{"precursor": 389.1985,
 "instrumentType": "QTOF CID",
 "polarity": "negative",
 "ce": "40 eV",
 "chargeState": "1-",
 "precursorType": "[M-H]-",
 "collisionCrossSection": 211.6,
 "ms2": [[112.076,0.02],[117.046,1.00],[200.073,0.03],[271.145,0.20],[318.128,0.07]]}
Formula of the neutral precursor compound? C23H26N4O2. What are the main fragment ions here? 318.128 C19H16N3O2-, 271.145 C16H19N2O2-, 200.073 C12H10NO2-, 117.046 C7H5N2-. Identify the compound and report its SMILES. CC(C)N1CC(C(=O)NCc2ccc(Cn3cnc4ccccc43)cc2)CC1=O.
